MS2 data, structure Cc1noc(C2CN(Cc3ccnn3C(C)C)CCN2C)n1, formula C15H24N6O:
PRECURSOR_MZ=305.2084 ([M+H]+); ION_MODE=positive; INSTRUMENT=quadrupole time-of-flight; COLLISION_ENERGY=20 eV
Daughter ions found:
81.045; I=6 C4H5N2+
98.085; I=23 C5H10N2+
123.092; I=41 C7H11N2+
179.130; I=2 C9H15N4+
221.177; I=100 C12H21N4+
305.209; I=4 C15H25N6O+
CCS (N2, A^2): 171.3
